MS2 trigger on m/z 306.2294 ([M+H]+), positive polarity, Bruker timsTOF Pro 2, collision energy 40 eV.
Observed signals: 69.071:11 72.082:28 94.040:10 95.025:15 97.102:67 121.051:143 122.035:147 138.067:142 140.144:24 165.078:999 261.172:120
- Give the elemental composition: C16H27N5O
- Which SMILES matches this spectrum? CN(C)CCN(CC1CCCCC1)C(=O)c1cncnc1N
